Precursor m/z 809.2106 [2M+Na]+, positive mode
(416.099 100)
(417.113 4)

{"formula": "C19H15F4N3O2", "instrument": "Bruker timsTOF Pro 2", "collision_energy": "20 eV", "ccs": "279.3"}
